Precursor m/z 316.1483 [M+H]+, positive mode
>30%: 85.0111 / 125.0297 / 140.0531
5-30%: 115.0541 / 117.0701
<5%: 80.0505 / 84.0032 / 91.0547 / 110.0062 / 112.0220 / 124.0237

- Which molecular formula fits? C17H21N3OS
- Any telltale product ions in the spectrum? 91.0547 = benzyl/tropylium
- Propose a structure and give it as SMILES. CCc1nc(C(C)NC(=O)NC2Cc3ccccc3C2)cs1
- Which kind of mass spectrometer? Bruker timsTOF Pro 2
- Energy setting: 60 eV
- CCS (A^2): 178.8
